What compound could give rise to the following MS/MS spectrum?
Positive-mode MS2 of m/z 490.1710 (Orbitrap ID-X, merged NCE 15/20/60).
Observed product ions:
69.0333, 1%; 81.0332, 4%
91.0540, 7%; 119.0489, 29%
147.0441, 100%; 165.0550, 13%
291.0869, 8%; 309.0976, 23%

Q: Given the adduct [M+NH4]+, what is the neutral mass? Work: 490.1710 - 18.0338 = 472.1372 Da.
For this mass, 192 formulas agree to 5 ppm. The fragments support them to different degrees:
C19H21N8O5P -0.2 ppm, 100%
C20H20F4N4O5 +0.4 ppm, 100%
C24H24O10 +0.5 ppm, 100%
C20H21ClN8O4 -0.5 ppm, 100%
C18H17FN10O5 +0.9 ppm, 100%
Rather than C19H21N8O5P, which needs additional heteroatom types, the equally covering C24H24O10 is selected (+0.5 ppm, RDBE 13).
Assigned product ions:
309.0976 C15H17O7+, loss of C9H11NO3
291.0869 C15H15O6+, loss of C9H13NO4
165.0550 C9H9O3+, loss of C15H19NO7
147.0441 C9H7O2+, loss of C15H21NO8; coumaroyl acylium
119.0489 C8H7O+, loss of C16H21NO9
Structural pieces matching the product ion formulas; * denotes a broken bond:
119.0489 *C=Cc1ccc(O)cc1
Chemical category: Fatty Acyls / Fatty acyl glycosides
The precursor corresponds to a C24H24O10 species with structure O=C(C=Cc1ccc(O)cc1)OCC1OC(OC(=Cc2ccccc2)C(=O)O)C(O)C(O)C1O.
